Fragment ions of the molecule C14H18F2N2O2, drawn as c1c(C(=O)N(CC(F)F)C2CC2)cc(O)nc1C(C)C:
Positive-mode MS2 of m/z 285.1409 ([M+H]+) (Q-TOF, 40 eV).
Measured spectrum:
# strong
137.0841 [C8H11NO+]
# medium
91.0542, 120.0623 [C5H8F2N+], 151.0993, 166.1232, 176.1072, 229.1153 [C11H15F2N2O+], 285.1407 [C14H19F2N2O2+]
CCS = 166.5
